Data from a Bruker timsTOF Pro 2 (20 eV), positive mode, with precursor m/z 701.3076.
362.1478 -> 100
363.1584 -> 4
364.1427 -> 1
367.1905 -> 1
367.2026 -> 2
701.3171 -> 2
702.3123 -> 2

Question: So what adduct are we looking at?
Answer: [2M+Na]+
Question: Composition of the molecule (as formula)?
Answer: C19H21N3O3
Question: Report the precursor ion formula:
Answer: C38H42N6NaO6+
